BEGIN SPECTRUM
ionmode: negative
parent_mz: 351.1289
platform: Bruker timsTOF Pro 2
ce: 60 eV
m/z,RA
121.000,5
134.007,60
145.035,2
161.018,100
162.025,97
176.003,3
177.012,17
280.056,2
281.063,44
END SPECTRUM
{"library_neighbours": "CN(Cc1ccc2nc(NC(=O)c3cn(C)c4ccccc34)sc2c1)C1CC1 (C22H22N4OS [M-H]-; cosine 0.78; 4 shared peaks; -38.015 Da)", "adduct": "[M-H]-", "candidate_formulas": "C19H26ClO2P (+0.8 ppm), C19H20N4OS (+1.1 ppm), C16H18F6N2 (-3.5 ppm), C15H28O5S2 (-4.7 ppm), C16H30ClO2PS (-8.8 ppm); 78 CHNOPSFCl formulas within 10 ppm", "formula": "C19H20N4OS", "fragments": "281.063 C15H11N3OS-; 177.012 C8H5N2OS-; 162.025 C8H6N2S-; 161.018 C8H5N2S-; 134.007 C7H4NS-", "smiles": "Cc1cnccc1C(=O)Nc1nc2ccc(CN(C)C3CC3)cc2s1", "name": "N-(6-{[cyclopropyl(methyl)amino]methyl}-1,3-benzothiazol-2-yl)-3-methylpyridine-4-carboxamide"}
